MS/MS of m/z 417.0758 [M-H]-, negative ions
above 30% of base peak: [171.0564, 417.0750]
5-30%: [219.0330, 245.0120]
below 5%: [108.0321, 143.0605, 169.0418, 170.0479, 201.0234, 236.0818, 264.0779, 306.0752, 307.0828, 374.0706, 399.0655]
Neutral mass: 418.0833. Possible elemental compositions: C22H15ClN4O3 (-0.5 ppm), C16H22ClF3O5S (+0.5 ppm), C18H10F4N6O2 (+7.0 ppm), C25H19FOS2 (-7.3 ppm); 270 CHNOPSFCl formulas within 10 ppm. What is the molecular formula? C22H15ClN4O3. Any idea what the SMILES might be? O=C(Nc1ccc(Oc2ccc(Cl)cc2)nc1)c1ccc(-c2ccncc2)[nH]c1=O. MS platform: Bruker timsTOF Pro 2. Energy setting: 40 eV. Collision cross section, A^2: 208.5.
